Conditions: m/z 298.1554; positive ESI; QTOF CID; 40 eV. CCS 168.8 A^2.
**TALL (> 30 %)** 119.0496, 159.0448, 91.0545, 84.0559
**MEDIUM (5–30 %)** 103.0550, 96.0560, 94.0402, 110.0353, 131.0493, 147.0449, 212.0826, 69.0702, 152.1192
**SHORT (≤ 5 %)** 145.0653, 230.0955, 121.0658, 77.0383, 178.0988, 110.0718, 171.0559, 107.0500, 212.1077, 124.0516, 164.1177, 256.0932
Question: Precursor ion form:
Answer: [M+H]+
Question: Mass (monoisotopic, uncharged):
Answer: 297.1477
Question: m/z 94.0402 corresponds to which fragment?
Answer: C4H4N3+
Question: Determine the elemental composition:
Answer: C17H19N3O2
Question: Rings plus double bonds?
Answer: 10
Question: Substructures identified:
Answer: amide; benzene ring; pyrazole
Question: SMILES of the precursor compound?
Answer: CC(C1CC1)n1nccc1NC(=O)C1COc2ccccc21
